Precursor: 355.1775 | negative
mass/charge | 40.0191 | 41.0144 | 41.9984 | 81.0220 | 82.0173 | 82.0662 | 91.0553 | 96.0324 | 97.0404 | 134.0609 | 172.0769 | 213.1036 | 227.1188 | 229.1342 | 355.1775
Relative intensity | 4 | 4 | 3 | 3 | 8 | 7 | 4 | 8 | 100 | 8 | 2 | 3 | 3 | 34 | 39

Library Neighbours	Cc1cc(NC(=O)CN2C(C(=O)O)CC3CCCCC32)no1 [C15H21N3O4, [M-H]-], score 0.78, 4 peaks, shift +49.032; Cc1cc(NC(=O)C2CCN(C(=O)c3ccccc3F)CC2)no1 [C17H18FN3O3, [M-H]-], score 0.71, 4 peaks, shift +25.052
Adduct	[M-H]-
Formula	C19H24N4O3
Precursor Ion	C19H23N4O3-
Fragments	229.1342 C14H17N2O-, 97.0404 C4H5N2O-, 96.0324 C4H4N2O-
Diagnostic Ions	41.9984 = cyanate
Smiles	Cc1cc(NC(=O)CN2CCC(NC(=O)c3ccccc3C)CC2)no1
Instrument	Orbitrap ID-X, MSn scans merged into one pseudo-MS2
Collision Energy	stepped or merged NCE 20/30/40/60
